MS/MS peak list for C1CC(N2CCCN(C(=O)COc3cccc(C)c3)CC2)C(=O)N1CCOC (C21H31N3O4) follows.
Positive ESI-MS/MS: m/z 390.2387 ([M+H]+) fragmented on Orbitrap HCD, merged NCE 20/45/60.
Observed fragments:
- abundant (30-100%): 390.2380 / 275.1755
- less abundant (5-30%): 218.1175 / 206.1175 / 121.0646 / 99.0676 / 88.0755 / 84.0805 / 70.0649 / 58.0650 / 56.0493
- low abundance (0-5%): 242.1863 / 185.1283 / 127.1227 / 82.0649 / 59.0490
